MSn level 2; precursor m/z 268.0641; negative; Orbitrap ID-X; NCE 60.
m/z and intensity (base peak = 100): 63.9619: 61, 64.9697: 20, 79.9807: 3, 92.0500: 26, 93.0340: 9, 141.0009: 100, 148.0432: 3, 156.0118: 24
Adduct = [M-H]-
Formula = C12H15NO4S
Smiles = O=C(O)C1CCN(S(=O)(=O)c2ccccc2)CC1
